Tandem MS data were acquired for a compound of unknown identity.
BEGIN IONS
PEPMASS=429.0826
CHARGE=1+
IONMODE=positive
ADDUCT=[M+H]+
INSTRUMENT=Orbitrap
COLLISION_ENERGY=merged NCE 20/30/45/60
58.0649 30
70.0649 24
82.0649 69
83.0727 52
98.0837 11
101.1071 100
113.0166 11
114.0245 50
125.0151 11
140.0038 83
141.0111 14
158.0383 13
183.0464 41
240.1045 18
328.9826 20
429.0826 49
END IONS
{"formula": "C17H21ClN4O3S2", "smiles": "Cc1c(Cl)cccc1S(=O)(=O)Nc1nc(CC(=O)N2CCN(C)CC2)cs1"}
